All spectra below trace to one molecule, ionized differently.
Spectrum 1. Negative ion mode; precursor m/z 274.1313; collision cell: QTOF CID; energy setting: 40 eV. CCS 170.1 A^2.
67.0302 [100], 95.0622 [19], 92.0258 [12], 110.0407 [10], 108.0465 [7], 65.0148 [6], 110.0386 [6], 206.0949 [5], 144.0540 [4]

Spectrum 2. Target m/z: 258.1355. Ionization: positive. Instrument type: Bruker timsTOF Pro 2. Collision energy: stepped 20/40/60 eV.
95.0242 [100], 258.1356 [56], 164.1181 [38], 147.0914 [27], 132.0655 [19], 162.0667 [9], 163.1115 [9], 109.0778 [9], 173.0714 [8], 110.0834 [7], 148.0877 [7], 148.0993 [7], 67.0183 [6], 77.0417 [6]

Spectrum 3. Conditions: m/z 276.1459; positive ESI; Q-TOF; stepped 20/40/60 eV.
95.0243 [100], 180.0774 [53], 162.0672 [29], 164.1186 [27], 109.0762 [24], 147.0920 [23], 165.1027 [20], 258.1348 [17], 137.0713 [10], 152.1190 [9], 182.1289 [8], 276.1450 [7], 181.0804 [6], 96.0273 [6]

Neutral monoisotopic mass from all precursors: 275.1386 from 274.1313 as [M-H]-, 275.1388 from 258.1355 as [M+H-H2O]+, 275.1386 from 276.1459 as [M+H]+.
Neutral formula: C13H17N5O2. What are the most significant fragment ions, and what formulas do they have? from the [M-H]- precursor, 108.0465 C6H6NO-; 95.0622 C5H7N2-; 92.0258 C4H2N3-; 67.0302 C3H3N2-; 65.0148 C3HN2-. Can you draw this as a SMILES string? Cc1nn(C)cc1C1OCCC1NC(=O)c1cc[nH]n1.
